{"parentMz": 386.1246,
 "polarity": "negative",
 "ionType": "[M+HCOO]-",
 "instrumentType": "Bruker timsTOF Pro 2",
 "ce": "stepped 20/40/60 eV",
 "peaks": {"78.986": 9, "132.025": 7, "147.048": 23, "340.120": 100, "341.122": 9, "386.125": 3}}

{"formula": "C14H22F3NO3S", "fragments": "340.120 C14H21F3NO3S-; 147.048 C6H11O2S-; 78.986 CH3O2S-", "smiles": "CS(=O)(=O)CC1(CC(=O)NC2CCC(C(F)(F)F)CC2)CC1"}
